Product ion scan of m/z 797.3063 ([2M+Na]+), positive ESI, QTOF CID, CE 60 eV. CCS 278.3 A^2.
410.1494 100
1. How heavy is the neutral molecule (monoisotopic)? 387.1594
2. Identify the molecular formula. C20H22FN3O4
3. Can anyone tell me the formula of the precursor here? C40H44F2N6NaO8+
